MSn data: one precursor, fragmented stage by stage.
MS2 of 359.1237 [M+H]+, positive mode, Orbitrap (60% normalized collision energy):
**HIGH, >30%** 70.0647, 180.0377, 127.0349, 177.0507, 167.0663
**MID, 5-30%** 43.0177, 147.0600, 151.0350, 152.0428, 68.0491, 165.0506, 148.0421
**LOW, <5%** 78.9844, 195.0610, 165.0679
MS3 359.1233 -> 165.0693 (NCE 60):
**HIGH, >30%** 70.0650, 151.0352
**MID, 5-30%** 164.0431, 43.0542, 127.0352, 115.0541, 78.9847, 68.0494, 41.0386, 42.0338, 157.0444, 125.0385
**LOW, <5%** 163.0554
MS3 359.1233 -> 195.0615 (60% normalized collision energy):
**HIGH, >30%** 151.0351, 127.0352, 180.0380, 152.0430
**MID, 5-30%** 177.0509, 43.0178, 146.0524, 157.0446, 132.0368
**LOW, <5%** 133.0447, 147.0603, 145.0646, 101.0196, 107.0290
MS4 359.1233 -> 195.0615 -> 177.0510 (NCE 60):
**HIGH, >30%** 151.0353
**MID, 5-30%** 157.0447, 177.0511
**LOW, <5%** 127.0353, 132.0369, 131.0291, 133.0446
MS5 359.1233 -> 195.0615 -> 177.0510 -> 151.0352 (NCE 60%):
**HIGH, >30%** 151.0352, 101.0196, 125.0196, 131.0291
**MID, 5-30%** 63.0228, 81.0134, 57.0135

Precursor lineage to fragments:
C16H21F2N2O3S+ -(C11H8F2O)-> C5H13N2O2S+
C16H21F2N2O3S+ -(C5H12N2O2S)-> C11H9F2O+ -(H2O)-> C11H7F2+ -(C2H2)-> C9H5F2+
formula: C16H20F2N2O3S
smiles: CC1(c2ccc(F)c(F)c2)CC1C(=O)NC1CC(NS(C)(=O)=O)C1
